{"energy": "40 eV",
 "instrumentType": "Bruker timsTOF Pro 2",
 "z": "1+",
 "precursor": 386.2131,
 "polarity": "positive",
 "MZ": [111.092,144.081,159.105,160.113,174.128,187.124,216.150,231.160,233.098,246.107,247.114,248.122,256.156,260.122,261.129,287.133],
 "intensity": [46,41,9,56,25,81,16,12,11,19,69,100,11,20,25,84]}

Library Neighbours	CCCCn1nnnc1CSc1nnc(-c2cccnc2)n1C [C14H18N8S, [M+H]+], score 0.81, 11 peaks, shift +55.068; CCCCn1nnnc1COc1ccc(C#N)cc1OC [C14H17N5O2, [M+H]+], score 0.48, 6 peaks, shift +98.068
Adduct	[M+H]+
Formula	C19H27N7S
Smiles	CCCCn1nnnc1CSc1nnc(-c2ccc(C(C)(C)C)cc2)n1C
